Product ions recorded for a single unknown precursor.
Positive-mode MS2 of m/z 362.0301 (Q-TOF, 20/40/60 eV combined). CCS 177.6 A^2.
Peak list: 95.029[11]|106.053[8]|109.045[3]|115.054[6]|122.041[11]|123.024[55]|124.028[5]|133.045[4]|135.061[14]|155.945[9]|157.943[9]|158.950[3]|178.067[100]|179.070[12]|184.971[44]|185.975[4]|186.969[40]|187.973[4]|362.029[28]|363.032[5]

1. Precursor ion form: [M+H]+
2. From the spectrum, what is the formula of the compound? C16H13BrFN3O
3. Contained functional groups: aniline nitrogen; benzene ring; pyridine; aryl fluoride; aryl bromide
4. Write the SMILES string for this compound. Fc1ccc(-c2nc(CCNc3cncc(Br)c3)co2)cc1
5. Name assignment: 5-bromo-N-{2-[2-(4-fluorophenyl)-1,3-oxazol-4-yl]ethyl}pyridin-3-amine
